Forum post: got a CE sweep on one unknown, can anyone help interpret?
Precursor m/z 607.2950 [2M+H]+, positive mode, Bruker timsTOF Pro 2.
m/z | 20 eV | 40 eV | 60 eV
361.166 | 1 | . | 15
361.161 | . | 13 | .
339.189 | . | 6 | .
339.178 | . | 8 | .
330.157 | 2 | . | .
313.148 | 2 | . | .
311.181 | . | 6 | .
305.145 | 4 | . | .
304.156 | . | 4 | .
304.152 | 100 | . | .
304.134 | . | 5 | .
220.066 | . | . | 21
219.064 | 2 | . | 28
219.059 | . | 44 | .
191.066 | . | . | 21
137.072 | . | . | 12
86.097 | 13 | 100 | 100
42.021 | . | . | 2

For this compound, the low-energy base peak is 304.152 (C13H18N7O2+) and the high-energy base peak is 86.097 (C5H12N+).
{"fragments": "304.152 C13H18N7O2+; 137.072 C7H9N2O+; 86.097 C5H12N+", "formula": "C13H17N7O2", "smiles": "CC(C)(C)C(NCc1ccon1)c1nc(-c2nnc[nH]2)no1", "name": "{2,2-dimethyl-1-[3-(4H-1,2,4-triazol-3-yl)-1,2,4-oxadiazol-5-yl]propyl}[(1,2-oxazol-3-yl)methyl]amine"}
